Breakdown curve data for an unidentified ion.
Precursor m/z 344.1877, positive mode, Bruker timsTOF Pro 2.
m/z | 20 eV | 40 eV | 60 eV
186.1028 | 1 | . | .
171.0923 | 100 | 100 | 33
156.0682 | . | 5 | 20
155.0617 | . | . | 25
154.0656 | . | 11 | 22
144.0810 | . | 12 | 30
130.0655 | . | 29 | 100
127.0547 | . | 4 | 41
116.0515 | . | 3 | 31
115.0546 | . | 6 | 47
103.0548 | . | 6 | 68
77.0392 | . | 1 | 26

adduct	[M+H]+
formula	C21H21N5
smiles	Cn1cc(CNCc2cc(-c3ccccc3)[nH]n2)c(-c2ccccc2)n1
name	[(1-methyl-3-phenyl-1H-pyrazol-4-yl)methyl][(5-phenyl-1H-pyrazol-3-yl)methyl]amine
